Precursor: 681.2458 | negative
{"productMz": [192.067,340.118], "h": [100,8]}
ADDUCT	[2M-H]-
FORMULA	C19H19NO5
FRAGMENTS	340.118 C19H18NO5-, 192.067 C10H10NO3-
GROUPS	carboxylic acid; amide; benzene ring
SMILES	O=C(NCC(C(=O)O)c1ccccc1)c1ccc2c(c1)OCCCO2
INSTRUMENT	Bruker timsTOF Pro 2
COLLISION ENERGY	40 eV
CCS	251.1
